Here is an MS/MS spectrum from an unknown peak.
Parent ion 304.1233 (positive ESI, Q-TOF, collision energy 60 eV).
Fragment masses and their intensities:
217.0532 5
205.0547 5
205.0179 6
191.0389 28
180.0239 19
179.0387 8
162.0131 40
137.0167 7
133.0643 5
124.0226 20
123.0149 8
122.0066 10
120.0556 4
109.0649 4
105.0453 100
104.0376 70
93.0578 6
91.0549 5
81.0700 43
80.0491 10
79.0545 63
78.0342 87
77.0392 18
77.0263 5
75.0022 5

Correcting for [M+H]+, the parent compound comes out at 304.1233 - 1.0073 = 303.1160 Da.
Taking C14H17N5OS from the 35 candidates at 10 ppm (+2.1 ppm error, RDBE 9).
Identify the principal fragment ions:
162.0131 C7H4N3S+, loss of C7H14N2O
105.0453 C6H5N2+, loss of C8H13N3OS
81.0700 C6H9+, loss of C8H9N5OS
79.0545 C6H7+, loss of C8H11N5OS
78.0342 C5H4N+, loss of C9H14N4OS
Fragmentation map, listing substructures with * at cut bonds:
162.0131 *c1nnc(-c2ccccn2)s1
78.0342 *c1ccccn1
Confirmed: CC1CCC(C(N)=O)CN1c1nnc(-c2ccccn2)s1 (C14H17N5OS).
